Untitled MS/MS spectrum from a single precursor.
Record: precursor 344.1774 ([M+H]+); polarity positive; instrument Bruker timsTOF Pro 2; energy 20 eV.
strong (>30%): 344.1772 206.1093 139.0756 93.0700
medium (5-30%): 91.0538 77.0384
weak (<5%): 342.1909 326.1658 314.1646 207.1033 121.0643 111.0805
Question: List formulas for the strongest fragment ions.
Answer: 206.1093 C11H13FN3+; 139.0756 C8H11O2+; 93.0700 C7H9+; 91.0538 C7H7+; 77.0384 C6H5+
Question: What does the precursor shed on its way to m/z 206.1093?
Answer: C8H10O2
Question: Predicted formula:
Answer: C19H22FN3O2
Question: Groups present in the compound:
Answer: amide, aniline nitrogen, nitrile, benzene ring, piperazine, aryl fluoride
Question: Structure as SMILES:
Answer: C1COCCC12CC2C(=O)N1CCN(c2ccc(C#N)cc2F)CC1
